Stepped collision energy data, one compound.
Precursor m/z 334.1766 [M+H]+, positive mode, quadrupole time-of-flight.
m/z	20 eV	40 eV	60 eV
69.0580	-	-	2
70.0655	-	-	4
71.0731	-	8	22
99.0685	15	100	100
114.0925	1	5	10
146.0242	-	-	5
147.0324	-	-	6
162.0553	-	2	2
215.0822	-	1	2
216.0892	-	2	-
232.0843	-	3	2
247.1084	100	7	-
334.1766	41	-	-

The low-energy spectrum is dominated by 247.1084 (C13H15N2O3+), the high-energy spectrum by 99.0685 (C5H9NO+).
{"fragments": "247.1084 C13H15N2O3+; 99.0685 C5H9NO+; 71.0731 C4H9N+", "formula": "C17H23N3O4", "smiles": "COc1cc(C#N)ccc1OCC(=O)N(C)CCN1CCOCC1"}
